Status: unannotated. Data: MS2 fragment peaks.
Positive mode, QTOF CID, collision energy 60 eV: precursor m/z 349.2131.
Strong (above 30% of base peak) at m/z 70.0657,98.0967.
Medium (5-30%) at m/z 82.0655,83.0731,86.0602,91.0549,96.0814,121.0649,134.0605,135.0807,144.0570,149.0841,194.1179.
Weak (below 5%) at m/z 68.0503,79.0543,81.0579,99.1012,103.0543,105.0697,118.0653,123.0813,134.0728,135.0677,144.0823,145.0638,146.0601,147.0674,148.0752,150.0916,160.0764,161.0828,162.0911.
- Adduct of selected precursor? [M+H]+
- Elemental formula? C19H28N2O4
- Annotated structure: COc1cccc(C2CN(C(=O)COC3CCN(C)CC3)CCO2)c1
- State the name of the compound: 1-[2-(3-methoxyphenyl)morpholin-4-yl]-2-[(1-methylpiperidin-4-yl)oxy]ethan-1-one
